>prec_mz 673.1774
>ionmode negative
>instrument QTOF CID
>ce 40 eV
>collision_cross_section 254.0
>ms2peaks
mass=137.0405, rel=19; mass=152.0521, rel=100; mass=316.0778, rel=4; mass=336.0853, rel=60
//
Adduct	[2M-H]-
Formula	C17H14F3NO3
Smiles	c1cc(C(CC(=O)O)NC(=O)c2cc(C)cc(F)c2)c(F)cc1F
